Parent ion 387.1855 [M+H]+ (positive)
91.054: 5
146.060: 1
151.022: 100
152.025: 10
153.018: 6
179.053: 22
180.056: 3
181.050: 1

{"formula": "C20H26N4O2S", "precursor_ion": "C20H27N4O2S+", "fragments": "179.053 C10H11OS+; 151.022 C8H7OS+; 91.054 C7H7+", "diagnostic_ions": "91.054 = benzyl/tropylium", "rdbe": "10", "groups": "amide; thioether; benzene ring; pyrrolidine; pyrazole", "smiles": "CCSCc1ccccc1C(=O)N1CC(C(N)=O)C(c2cnn(C)c2C)C1", "name": "rac-(3R,4S)-4-(1,5-dimethyl-1H-pyrazol-4-yl)-1-{2-[(ethylsulfanyl)methyl]benzoyl}pyrrolidine-3-carboxamide", "instrument": "Bruker timsTOF Pro 2", "collision_energy": "40 eV", "ccs": "194.1"}
